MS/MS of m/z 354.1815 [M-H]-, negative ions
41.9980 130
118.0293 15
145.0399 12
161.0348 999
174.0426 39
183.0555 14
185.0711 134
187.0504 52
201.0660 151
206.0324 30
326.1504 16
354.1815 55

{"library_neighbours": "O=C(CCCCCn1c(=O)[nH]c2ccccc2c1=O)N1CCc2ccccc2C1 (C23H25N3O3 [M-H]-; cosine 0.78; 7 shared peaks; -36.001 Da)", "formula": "C20H25N3O3", "fragments": "201.0660 C11H9N2O2-; 185.0711 C11H9N2O-; 161.0348 C8H5N2O2-", "diagnostic_ions": "41.9980 = cyanate", "rdbe": "10", "smiles": "O=C(CCCn1c(=O)[nH]c2ccccc2c1=O)NCCC1=CCCCC1", "instrument": "Orbitrap ID-X", "collision_energy": "NCE 60"}
